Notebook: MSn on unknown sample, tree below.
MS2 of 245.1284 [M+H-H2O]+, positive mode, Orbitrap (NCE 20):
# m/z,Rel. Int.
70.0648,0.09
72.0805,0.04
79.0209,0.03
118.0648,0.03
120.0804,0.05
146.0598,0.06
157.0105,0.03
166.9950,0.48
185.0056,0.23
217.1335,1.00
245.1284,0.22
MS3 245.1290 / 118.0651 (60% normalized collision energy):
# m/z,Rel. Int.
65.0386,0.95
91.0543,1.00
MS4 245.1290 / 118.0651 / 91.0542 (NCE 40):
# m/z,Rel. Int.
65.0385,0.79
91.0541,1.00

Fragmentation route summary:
C14H17N2O2+, minus C6H9NO2 gives C8H8N+, minus CHN gives C7H7+
Molecular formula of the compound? C14H18N2O3. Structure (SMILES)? O=C(NCC(=O)N1CCCC1)C(O)c1ccccc1.
